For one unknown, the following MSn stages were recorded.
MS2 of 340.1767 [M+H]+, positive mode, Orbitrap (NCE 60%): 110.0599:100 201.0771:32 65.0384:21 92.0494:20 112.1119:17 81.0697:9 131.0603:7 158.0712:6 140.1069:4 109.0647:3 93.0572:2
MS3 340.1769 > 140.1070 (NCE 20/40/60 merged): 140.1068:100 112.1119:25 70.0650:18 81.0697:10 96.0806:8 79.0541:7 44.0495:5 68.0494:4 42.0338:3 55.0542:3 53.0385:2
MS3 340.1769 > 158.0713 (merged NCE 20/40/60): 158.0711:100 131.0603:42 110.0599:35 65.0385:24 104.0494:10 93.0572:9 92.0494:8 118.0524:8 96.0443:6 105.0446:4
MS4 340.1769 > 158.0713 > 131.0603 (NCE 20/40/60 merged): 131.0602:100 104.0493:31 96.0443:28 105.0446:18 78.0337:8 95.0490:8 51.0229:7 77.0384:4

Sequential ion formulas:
C18H22N5O2+ -(C10H8N4O)-> C8H14NO+
C18H22N5O2+ -(C9H14N2O2)-> C9H8N3+ -(CHN)-> C8H7N2+
formula: C18H21N5O2
smiles: CN1C(=O)N(c2ccnn2Cc2ccccn2)C(=O)C12CCCCC2
